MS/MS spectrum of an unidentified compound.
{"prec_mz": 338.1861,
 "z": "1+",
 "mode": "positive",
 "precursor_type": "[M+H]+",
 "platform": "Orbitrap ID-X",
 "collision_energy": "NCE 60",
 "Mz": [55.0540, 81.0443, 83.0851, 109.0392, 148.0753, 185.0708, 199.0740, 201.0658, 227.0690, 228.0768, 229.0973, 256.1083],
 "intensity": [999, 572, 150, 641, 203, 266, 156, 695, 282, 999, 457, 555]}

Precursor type [M+H]+; M(neutral) = 338.1861 - 1.0073 = 337.1788 Da.
Against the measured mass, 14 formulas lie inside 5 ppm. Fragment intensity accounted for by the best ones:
C10H21F2N9O2 +0.6 ppm, 89%
C20H23N3O2 -0.6 ppm, 100%
C11H25FN7O2P -0.9 ppm, 87%
C13H23N9S -2.6 ppm, 79%
C15H26F3N3S -3.4 ppm, 74%
Formula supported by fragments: C20H23N3O2, -0.6 ppm, RDBE 11.
What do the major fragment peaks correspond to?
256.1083 C14H14N3O2+, loss of C6H10
228.0768 C12H10N3O2+, loss of C8H14
227.0690 C12H9N3O2+, loss of C8H15
199.0740 C11H9N3O+, loss of C9H15O
185.0708 C11H9N2O+, loss of C9H15NO
83.0851 C6H11+, loss of C14H13N3O2
55.0540 C4H7+, loss of C16H17N3O2
Solution: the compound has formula C20H23N3O2 and SMILES C1CCC(Cn2ccn3nc(-c4ccc(OCC)cc4)cc3c2=O)C1.
